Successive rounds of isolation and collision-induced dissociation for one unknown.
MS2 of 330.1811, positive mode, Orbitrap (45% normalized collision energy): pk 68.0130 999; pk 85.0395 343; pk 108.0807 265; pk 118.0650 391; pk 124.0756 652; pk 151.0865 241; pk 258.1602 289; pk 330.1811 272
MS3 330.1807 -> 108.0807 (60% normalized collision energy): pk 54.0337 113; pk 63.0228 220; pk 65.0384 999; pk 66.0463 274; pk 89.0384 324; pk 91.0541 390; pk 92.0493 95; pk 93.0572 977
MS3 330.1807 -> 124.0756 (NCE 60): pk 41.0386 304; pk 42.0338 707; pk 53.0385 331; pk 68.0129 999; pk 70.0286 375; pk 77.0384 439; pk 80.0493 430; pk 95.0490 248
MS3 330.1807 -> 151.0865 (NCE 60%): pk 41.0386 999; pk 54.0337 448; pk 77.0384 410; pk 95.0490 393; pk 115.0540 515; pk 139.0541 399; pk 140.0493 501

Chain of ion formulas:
C18H24N3O3+ -(C10H13NO2)-> C8H11N2O+
- Ionized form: [M+H]+
- Which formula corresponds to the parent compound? C18H23N3O3
- Give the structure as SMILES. CCCCNc1cc(=O)n(-c2ccccc2C)nc1C(=O)OCC
